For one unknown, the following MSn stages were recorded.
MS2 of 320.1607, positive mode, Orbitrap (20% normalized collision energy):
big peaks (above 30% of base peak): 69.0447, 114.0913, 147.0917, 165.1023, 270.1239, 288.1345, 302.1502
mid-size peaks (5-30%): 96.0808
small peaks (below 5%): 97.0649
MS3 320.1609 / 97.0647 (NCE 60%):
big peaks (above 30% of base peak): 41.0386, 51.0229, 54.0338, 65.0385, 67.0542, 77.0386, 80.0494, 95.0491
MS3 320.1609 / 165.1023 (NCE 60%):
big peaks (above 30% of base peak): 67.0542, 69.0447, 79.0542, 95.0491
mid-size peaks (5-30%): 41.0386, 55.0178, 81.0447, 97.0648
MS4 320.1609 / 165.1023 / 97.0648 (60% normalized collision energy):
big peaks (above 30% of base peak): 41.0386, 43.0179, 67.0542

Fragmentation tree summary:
C16H22N3O4+, minus C10H13N3O3 gives C6H9O+
C16H22N3O4+, minus C7H9NO3 gives C9H13N2O+, minus C3H4N2 gives C6H9O+
PRECURSOR_TYPE: [M+H]+. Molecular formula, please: C16H21N3O4. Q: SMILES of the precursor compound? COCc1ccoc1C(=O)NC1CC(Cn2cccn2)CC1O.
